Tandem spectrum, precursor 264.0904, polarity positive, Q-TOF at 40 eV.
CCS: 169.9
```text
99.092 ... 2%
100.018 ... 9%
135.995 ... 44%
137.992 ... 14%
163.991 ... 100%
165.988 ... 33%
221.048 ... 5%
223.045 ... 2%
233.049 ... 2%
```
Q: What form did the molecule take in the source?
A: [M+H]+
Q: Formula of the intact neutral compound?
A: C13H14ClN3O
Q: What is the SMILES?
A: CN1CCN(C(=O)c2ccc(Cl)c(C#N)c2)CC1
Q: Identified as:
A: 2-chloro-5-(4-methylpiperazine-1-carbonyl)benzonitrile
